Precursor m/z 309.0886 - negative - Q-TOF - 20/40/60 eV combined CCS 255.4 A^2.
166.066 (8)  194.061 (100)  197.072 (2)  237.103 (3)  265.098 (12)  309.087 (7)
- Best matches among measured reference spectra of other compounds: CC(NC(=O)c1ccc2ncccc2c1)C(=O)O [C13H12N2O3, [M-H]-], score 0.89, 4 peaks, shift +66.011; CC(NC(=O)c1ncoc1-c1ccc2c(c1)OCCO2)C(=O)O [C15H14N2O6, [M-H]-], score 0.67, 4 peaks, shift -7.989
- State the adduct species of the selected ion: [M-H]-
- Give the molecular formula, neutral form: C17H14N2O4
- Assign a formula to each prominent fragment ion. 265.098 C16H13N2O2-, 194.061 C13H8NO-, 166.066 C12H8N-
- Functional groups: carboxylic acid; amide; benzene ring; pyridine; furan
- Candidate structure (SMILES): CC(NC(=O)c1cc(-c2ccco2)nc2ccccc12)C(=O)O
